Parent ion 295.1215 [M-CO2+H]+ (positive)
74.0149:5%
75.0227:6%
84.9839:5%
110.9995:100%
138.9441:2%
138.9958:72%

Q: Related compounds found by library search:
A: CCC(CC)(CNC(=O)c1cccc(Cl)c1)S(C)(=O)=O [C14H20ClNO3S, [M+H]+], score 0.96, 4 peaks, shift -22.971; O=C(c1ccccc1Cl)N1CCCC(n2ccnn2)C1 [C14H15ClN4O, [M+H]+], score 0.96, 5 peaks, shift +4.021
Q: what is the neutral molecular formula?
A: C16H19ClN2O4
Q: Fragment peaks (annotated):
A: 138.9958 C7H4ClO+; 110.9995 C6H4Cl+; 75.0227 C6H3+
Q: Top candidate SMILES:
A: CC(C(=O)O)C(=O)N1CCCN(C(=O)c2ccccc2Cl)CC1
Q: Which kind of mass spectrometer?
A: Bruker timsTOF Pro 2
Q: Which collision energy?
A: 60 eV
Q: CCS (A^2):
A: 160.3
